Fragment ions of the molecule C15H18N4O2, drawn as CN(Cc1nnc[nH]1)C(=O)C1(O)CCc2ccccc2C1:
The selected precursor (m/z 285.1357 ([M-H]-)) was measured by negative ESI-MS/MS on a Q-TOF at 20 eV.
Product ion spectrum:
#;m/z;intensidad;asignación
1;285.137;1.00;C15H17N4O2-
2;267.125;0.20;C15H15N4O-
3;210.104;0.05;
4;204.103;0.32;C12H14NO2-
5;186.092;0.79;C12H12NO-
6;184.077;0.06;C12H10NO-
7;145.065;0.02;C10H9O-
8;139.062;0.28;C5H7N4O-
9;111.068;0.63;C4H7N4-
10;98.036;0.03;
